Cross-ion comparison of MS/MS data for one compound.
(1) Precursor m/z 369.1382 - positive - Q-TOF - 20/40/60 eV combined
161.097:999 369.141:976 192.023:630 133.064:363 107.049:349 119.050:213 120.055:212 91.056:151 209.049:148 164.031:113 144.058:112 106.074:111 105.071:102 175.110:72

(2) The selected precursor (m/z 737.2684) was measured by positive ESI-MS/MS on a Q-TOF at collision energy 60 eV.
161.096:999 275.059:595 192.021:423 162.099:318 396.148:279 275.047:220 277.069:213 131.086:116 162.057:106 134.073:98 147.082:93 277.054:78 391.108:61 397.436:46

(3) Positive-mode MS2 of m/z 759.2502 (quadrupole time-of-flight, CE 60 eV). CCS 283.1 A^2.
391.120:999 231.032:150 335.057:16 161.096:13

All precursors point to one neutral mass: 368.1309 from 369.1382 as [M+H]+, 368.1306 from 737.2684 as [2M+H]+, 368.1305 from 759.2502 as [2M+Na]+.
{"formula": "C19H20N4O2S", "fragments": "from the [2M+H]+ precursor, 161.096 C11H13O+, 147.082 C10H11O+, 131.086 C10H11+", "smiles": "Cn1cc(-c2nc(C(=O)NC3CC(C)(C)Oc4ccccc43)cs2)cn1"}
